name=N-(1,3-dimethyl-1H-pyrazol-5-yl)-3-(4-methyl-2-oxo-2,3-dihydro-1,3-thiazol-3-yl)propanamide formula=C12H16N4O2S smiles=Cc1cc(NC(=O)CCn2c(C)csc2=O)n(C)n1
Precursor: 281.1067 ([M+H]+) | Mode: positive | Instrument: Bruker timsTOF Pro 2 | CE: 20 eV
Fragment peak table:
112.0874:14[C5H10N3+] 116.0172:7[C4H6NOS+] 166.0980:98[C8H12N3O+] 170.0276:100[C7H8NO2S+] 281.1071:86[C12H17N4O2S+]
CCS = 162.0
